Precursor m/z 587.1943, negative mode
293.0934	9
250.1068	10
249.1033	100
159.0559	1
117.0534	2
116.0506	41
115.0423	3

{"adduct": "[2M-H]-", "formula": "C17H14N2O3", "smiles": "O=C(O)c1cccc(CNC(=O)c2ccc3[nH]ccc3c2)c1", "instrument": "Bruker timsTOF Pro 2", "collision_energy": "60 eV", "ccs": "233.1"}
